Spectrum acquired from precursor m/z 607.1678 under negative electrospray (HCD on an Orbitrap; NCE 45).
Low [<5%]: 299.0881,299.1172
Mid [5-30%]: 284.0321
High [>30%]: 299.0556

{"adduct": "[M-H]-", "formula": "C28H32O15", "precursor_ion": "C28H31O15-", "class": "Flavonoids", "np_class": "Shikimates and Phenylpropanoids; Flavonoids", "smiles": "COc1ccc(-c2cc(=O)c3c(O)cc(OC4OC(CO)C(O)C(O)C4OC4OC(C)C(O)C(O)C4O)cc3o2)cc1O", "name": "Neodiosmin", "main_family": "Rutaceae"}
